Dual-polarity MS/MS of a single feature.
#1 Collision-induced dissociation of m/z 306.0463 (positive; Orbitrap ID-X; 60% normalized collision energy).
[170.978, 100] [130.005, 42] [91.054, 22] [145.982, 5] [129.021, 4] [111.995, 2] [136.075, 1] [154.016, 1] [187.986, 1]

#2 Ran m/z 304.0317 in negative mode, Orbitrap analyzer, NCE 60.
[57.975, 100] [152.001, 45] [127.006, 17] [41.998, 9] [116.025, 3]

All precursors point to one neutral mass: 305.0390 from 306.0463 as [M+H]+; 305.0390 from 304.0317 as [M-H]-.
Question: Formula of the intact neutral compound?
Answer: C14H12ClN3OS
Question: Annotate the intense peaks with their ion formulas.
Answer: from the [M-H]- precursor, 57.975 CNS-, 41.998 CNO-
Question: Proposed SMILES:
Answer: N(C(=O)Cc1ccccc1)C(=S)Nc1ccc(Cl)cn1
Question: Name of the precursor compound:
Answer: N-(5-chloro-2-pyridinyl)-N'-(phenylacetyl)thiourea
